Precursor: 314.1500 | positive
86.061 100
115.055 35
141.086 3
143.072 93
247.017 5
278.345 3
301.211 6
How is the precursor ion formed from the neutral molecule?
[M+H]+
Which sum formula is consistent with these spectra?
C17H19N3O3
Which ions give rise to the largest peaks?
86.061 C4H8NO+
Determine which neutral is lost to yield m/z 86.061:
C13H12N2O2
Top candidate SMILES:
CC(=O)N1CCOCC1C(=O)NCc1ccc2ncccc2c1
Instrument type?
Bruker timsTOF Pro 2
Collision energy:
60 eV
Collision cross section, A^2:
200.5
